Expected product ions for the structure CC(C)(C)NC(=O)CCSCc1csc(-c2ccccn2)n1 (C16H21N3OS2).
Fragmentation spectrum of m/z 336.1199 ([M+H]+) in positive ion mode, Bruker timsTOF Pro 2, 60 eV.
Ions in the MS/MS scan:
- > 30 %: 70.9961 [C3H3S+],105.0450,175.0331 [C9H7N2S+]
- 5–30 %: 78.0343 [C5H4N+],131.0611
